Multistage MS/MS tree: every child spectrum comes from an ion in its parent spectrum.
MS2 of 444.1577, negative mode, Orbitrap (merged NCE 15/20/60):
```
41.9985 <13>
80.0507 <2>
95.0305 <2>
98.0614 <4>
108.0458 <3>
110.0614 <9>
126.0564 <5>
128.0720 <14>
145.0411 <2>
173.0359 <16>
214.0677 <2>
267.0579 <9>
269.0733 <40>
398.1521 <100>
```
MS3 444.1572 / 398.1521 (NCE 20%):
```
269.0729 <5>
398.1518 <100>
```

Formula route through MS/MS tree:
C22H23FN3O6-, minus CH2O2 gives C21H21FN3O4-
Question: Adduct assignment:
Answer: [M+HCOO]-
Question: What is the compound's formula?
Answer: C21H22FN3O4
Question: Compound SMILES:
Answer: NC(=O)C1(CNC(=O)c2cccc(NC(=O)c3ccc(F)cc3)c2)CCOCC1
